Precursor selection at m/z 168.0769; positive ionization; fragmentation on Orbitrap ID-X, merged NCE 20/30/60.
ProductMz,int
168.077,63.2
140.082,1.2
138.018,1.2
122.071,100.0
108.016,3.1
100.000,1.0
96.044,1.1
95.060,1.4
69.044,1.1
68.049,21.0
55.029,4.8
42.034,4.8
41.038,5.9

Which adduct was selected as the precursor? [M+H]+. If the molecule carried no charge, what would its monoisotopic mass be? 167.0695. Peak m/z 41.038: C3H5+. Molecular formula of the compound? C7H9N3O2. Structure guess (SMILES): O=C(O)C1CCCn2ncnc21.
